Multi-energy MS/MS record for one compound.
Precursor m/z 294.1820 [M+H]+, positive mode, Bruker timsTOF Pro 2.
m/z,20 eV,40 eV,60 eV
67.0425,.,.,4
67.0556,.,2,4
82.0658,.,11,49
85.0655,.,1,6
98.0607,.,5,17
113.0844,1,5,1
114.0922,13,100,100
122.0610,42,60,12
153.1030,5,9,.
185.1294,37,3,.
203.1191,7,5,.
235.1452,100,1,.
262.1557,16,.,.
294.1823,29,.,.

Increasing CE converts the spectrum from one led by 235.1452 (C13H19N2O2+) to one led by 114.0922 (C6H12NO+).
{"fragments": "262.1557 C14H20N3O2+; 235.1452 C13H19N2O2+; 185.1294 C9H17N2O2+; 122.0610 C7H8NO+; 114.0922 C6H12NO+; 98.0607 C5H8NO+; 82.0658 C5H8N+", "formula": "C15H23N3O3", "smiles": "CNC(=O)C1(COC)CCCN1Cc1ncc(C2CC2)o1", "name": "1-[(5-cyclopropyl-1,3-oxazol-2-yl)methyl]-2-(methoxymethyl)-N-methylpyrrolidine-2-carboxamide"}
